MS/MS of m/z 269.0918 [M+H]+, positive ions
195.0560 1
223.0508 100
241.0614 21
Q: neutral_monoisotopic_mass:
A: 268.0848
Q: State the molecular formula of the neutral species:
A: C15H12N2O3
Q: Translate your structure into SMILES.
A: CCOC(=O)c1c[nH]c2c(ccc3cccnc32)c1=O
Q: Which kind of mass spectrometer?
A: Orbitrap ID-X
Q: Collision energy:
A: NCE 30%
